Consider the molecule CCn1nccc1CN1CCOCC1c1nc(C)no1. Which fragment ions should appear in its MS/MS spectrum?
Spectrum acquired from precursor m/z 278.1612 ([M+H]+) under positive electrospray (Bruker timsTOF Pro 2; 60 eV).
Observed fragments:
S [30-100%]: 81.0450 / 69.0451
M [5-30%]: 109.0762 / 98.0605 / 97.0765
W [0-5%]: 141.0662
CCS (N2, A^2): 160.7
